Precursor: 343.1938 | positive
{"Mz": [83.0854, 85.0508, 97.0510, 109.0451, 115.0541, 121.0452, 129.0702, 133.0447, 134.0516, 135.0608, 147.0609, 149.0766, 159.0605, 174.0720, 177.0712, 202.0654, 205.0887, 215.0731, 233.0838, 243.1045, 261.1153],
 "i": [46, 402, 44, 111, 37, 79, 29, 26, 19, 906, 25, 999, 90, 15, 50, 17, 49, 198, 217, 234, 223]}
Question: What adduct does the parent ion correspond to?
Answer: [M+H]+
Question: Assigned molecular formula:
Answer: C19H23FN4O
Question: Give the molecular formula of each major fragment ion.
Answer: 149.0766 C10H10F+, 135.0608 C9H8F+, 85.0508 C2H5N4+
Question: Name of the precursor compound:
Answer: N-(1-cyclohexyl-1H-1,2,4-triazol-3-yl)-1-(3-fluorophenyl)cyclobutane-1-carboxamide
Question: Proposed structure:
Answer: O=C(Nc1ncn(C2CCCCC2)n1)C1(c2cccc(F)c2)CCC1
Question: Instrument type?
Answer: Bruker timsTOF Pro 2
Question: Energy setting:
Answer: 40 eV
Question: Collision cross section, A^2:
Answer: 189.0
